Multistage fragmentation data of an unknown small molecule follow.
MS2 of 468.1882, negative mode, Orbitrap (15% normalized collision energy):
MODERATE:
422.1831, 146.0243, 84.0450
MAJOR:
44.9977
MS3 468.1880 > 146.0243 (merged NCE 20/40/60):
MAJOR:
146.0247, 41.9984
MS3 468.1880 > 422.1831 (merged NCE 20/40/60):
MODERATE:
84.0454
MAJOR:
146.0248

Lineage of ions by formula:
C23H26N5O6- -(C15H22N4O4)-> C8H4NO2-
C23H26N5O6- -(CH2O2)-> C22H24N5O4-
Question: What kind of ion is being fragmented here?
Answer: [M+HCOO]-
Question: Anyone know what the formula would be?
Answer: C22H25N5O4
Question: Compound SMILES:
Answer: C1(=O)c2ccccc2C(=O)N1CCCC(=O)NCC1CC(=O)N(C)C1c1nccn1C
